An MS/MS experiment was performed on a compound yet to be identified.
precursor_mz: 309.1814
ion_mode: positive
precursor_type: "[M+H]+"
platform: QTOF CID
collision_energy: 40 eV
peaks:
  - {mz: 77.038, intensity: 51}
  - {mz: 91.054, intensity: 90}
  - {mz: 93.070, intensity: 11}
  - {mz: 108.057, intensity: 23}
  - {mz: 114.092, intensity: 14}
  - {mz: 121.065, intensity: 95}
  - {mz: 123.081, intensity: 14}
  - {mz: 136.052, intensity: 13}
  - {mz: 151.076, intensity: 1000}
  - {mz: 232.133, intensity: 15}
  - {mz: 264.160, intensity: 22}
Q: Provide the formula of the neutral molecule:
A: C16H24N2O4
Q: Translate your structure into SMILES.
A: C(OC)C1(C(N)=O)CCCN1Cc1cc(OC)cc(OC)c1
Q: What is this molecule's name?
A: 1-[(3,5-dimethoxyphenyl)methyl]-2-(methoxymethyl)pyrrolidine-2-carboxamide
